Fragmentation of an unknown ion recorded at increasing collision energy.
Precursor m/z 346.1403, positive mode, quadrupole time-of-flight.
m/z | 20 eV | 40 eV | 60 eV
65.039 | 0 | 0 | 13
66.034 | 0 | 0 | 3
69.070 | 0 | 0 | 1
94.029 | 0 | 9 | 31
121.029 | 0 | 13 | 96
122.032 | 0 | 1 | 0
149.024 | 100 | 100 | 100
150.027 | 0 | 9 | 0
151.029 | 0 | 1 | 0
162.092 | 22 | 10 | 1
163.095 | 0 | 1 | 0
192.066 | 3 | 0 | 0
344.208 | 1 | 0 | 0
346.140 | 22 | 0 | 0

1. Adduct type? [M+H]+
2. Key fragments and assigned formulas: 162.092 C10H12NO+; 149.024 C8H5O3+; 121.029 C7H5O2+; 94.029 C5H4NO+; 65.039 C5H5+
3. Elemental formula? C17H19N3O5
4. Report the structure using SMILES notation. CC(C)c1nnc(C2CN(C(=O)c3ccc4c(c3)OCO4)CCO2)o1
5. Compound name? 4-(1,3-dioxaindane-5-carbonyl)-2-[5-(propan-2-yl)-1,3,4-oxadiazol-2-yl]morpholine
